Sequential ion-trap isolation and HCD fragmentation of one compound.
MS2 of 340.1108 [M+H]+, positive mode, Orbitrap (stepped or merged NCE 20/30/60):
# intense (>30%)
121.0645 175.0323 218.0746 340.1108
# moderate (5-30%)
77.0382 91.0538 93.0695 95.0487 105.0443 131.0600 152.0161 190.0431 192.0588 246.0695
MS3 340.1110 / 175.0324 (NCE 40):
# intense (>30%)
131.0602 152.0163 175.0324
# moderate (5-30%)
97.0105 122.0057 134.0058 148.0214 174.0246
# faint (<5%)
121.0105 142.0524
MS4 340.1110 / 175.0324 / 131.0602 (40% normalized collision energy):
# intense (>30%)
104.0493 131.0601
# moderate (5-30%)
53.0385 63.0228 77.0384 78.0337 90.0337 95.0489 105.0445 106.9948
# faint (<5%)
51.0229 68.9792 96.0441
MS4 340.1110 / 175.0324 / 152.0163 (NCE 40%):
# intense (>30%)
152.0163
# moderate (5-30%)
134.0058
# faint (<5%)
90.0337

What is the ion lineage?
C18H18N3O2S+, minus C9H11NO2 gives C9H7N2S+, minus CS gives C8H7N2+
{"formula": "C18H17N3O2S", "smiles": "CC(Oc1ccccc1)C(=O)NCc1nccnc1-c1ccsc1"}
